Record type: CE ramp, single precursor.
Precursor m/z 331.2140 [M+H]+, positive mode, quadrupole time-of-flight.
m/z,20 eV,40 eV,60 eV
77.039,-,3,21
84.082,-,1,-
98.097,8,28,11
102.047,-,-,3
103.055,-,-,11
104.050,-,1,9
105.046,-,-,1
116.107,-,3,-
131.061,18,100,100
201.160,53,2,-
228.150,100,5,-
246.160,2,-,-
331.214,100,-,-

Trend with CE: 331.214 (C18H27N4O2+) dominant early, 131.061 (C8H7N2+) dominant late.
Note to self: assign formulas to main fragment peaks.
228.150 C14H18N3+; 201.160 C10H21N2O2+; 131.061 C8H7N2+; 98.097 C6H12N+; 77.039 C6H5+
Elemental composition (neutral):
C18H26N4O2
Which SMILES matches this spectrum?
CC(C)NC(=O)OCC1CCCCN1Cc1ccc2cn[nH]c2c1
